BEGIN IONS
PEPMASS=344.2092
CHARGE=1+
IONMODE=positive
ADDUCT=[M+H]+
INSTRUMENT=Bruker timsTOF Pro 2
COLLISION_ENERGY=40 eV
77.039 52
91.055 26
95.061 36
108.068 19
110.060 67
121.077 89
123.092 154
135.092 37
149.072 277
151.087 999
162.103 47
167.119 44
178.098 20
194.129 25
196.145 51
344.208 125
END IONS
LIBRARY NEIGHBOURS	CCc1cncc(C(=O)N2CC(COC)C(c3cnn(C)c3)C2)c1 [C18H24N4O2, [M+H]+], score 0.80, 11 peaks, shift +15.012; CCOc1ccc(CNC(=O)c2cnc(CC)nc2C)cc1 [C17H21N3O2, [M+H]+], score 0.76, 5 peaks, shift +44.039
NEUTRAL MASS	343.2008
CANDIDATE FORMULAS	C18H25N5O2 (+3.2 ppm), C15H29ClF3N3 (+5.0 ppm), C12H30FN5O3S (-10.0 ppm); 27 CHNOPSFCl formulas within 10 ppm
FORMULA	C18H25N5O2
SMILES	CCc1nnc(C)cc1C(=O)N1CC(COC)C(c2cnn(C)c2)C1
NAME	3-ethyl-4-[(3S,4R)-3-(methoxymethyl)-4-(1-methyl-1H-pyrazol-4-yl)pyrrolidine-1-carbonyl]-6-methylpyridazine
